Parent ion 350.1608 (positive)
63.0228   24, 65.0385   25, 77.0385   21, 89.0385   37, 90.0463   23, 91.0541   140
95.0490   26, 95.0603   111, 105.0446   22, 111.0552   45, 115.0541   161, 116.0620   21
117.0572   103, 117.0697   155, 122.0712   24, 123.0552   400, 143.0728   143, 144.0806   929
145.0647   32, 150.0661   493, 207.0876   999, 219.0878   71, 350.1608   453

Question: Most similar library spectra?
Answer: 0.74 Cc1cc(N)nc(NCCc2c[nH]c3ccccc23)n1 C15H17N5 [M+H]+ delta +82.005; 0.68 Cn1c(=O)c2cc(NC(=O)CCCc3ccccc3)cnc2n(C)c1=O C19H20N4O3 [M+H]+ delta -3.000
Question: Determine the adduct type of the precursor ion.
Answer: [M+H]+
Question: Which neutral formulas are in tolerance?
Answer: C19H19N5O2 (-1.0 ppm), C9H25FN5O6P (+2.5 ppm), C16H25F2NO3S (+3.4 ppm), C13H25Cl2N7 (-3.8 ppm); 26 CHNOPSFCl formulas within 5 ppm
Question: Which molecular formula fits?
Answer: C19H19N5O2
Question: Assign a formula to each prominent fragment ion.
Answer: 207.0876 C9H11N4O2+, 150.0661 C7H8N3O+, 144.0806 C10H10N+
Question: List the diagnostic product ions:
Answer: 77.0385 = phenyl
Question: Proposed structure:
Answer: Cn1c(=O)c2c(NCCc3c[nH]c4ccccc34)ccnc2n(C)c1=O
Question: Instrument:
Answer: Orbitrap ID-X, MSn scans merged into one pseudo-MS2
Question: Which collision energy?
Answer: stepped or merged NCE 20/40/45/60
